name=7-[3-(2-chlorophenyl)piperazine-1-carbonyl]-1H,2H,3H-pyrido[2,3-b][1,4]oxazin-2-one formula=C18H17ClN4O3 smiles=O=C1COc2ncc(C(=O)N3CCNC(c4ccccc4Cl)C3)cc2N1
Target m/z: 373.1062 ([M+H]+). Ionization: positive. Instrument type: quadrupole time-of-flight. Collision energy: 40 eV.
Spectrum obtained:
{"mz_values": [356.0811, 220.0724, 177.0303, 149.0354, 121.0404], "intensity_values": [4, 48, 100, 15, 7], "label": ["C18H15ClN3O3+", "C10H10N3O3+", "C8H5N2O3+", "C7H5N2O2+", "C6H5N2O+"]}
CCS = 194.2
